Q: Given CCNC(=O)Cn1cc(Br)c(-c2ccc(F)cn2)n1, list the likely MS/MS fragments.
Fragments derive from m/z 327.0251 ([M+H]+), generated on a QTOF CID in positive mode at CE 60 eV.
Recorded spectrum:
```
148.0436 / 100.0
96.0252 / 98.1
121.0330 / 80.4
147.0359 / 72.3
97.0329 / 68.0
199.9512 / 55.2
175.0544 / 42.6
174.0468 / 38.8
```
Collision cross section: 165.8
